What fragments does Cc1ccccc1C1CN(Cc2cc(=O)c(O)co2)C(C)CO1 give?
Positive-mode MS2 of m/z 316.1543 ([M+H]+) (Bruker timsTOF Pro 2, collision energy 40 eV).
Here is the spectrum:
<5%	192.1404
5-30%	105.0706 / 117.0700 / 119.0856 / 133.0886 / 152.0345 / 160.1121 / 167.0864 / 258.1136
>30%	97.0291 / 125.0237 / 134.0968
Collision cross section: 178.3
